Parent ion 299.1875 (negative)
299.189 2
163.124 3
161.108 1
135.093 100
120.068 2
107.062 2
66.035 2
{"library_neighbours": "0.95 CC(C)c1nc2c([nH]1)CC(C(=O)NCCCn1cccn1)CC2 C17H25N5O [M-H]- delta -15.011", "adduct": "[M-H]-", "formula": "C17H24N4O", "fragments": "135.093 C8H11N2-", "groups": "amide, imidazole", "name": "2-(propan-2-yl)-N-[2-(1H-pyrrol-1-yl)ethyl]-4,5,6,7-tetrahydro-1H-1,3-benzodiazole-6-carboxamide", "smiles": "CC(C)c1nc2c([nH]1)CC(C(=O)NCCn1cccc1)CC2", "instrument": "Bruker timsTOF Pro 2", "collision_energy": "40 eV", "ccs": "175.9"}
